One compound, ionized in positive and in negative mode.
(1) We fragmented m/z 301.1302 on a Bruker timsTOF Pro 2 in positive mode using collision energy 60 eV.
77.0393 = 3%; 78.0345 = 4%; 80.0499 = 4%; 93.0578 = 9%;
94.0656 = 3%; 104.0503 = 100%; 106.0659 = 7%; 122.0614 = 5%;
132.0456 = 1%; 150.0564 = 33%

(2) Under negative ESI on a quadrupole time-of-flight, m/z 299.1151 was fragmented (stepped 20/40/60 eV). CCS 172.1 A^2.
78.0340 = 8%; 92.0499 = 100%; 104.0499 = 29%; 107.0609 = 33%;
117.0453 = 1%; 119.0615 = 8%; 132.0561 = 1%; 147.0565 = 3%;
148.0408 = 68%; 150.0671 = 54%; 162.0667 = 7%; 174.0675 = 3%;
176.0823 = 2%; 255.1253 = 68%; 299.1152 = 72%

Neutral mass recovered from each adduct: 300.1229 from 301.1302 as [M+H]+, 300.1224 from 299.1151 as [M-H]-.
Q: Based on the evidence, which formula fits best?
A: C15H16N4O3
Q: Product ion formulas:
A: from the [M-H]- precursor, 255.1253 C14H15N4O-; 150.0671 C7H8N3O-; 148.0408 C8H6NO2-; 107.0609 C6H7N2-; 92.0499 C6H6N-
Q: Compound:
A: 2-[(2,4-dimethylpyrimidin-5-yl)formamido]-3-(pyridin-4-yl)propanoic acid
Q: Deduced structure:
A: Cc1ncc(C(=O)NC(Cc2ccncc2)C(=O)O)c(C)n1
